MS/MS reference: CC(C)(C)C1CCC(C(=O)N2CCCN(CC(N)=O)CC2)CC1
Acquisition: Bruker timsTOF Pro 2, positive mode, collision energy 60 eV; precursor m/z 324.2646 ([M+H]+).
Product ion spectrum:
strong (>30%): 113.1078 83.0858
medium (5-30%): 70.0655 84.0809 81.0702 82.0652 158.1290 96.0810 85.0767
weak (<5%): 98.0838 97.1015 69.0703 79.0550 115.0874 101.0714 68.0494
CCS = 189.5
